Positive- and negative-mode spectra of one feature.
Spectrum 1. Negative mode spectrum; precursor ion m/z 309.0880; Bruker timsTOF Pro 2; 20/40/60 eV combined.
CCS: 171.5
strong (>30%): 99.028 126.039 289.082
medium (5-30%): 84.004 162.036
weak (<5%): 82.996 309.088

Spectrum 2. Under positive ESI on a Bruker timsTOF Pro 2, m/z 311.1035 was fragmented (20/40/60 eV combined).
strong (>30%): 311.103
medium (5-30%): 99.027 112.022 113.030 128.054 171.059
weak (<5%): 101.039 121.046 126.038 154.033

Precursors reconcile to 310.0953 from 309.0880 as [M-H]-; 310.0962 from 311.1035 as [M+H]+.
1. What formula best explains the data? C15H16F2N2OS
2. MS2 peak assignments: from the [M+H]+ precursor, 171.059 C7H11N2OS+, 154.033 C7H8NOS+, 113.030 C5H7NS+
3. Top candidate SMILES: CC(C)c1ncsc1C(=O)NC(CF)c1ccc(F)cc1
